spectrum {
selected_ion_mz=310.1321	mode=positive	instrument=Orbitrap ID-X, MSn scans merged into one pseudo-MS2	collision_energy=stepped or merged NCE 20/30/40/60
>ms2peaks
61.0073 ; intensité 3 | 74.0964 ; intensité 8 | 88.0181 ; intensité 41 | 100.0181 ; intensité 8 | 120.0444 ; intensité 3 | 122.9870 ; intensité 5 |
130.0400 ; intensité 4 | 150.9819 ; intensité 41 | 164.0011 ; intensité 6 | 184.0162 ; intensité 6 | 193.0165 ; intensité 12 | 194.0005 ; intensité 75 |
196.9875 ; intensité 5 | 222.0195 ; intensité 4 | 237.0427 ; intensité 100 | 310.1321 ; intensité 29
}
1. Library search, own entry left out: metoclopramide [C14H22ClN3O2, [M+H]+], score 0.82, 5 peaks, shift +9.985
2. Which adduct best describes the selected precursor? [M+H]+
3. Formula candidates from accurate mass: C15H20ClN3O2 (+1.4 ppm), C11H21FN3O4P (-1.8 ppm), C7H18F3N5O5 (-3.8 ppm), C10H21Cl2N7 (+4.1 ppm); 16 CHNOPSFCl formulas within 5 ppm
4. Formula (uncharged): C15H20ClN3O2
5. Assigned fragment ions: 237.0427 C11H10ClN2O2+; 194.0005 C9H5ClNO2+; 150.9819 C7H2ClNO+
6. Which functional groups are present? amide; methoxy; tertiary amine; nitrile; benzene ring; aryl chloride
7. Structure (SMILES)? C(CN(CC)CC)NC(=O)c1cc(C#N)c(Cl)cc1OC
